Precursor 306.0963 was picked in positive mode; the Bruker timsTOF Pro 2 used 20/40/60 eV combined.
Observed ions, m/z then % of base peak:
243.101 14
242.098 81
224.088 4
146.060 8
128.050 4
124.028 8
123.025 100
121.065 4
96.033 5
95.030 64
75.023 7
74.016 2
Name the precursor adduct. [M+H]+
Molecular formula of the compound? C16H16FNO2S
Annotated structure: Cc1c(CS(C)=O)cccc1NC(=O)c1cccc(F)c1
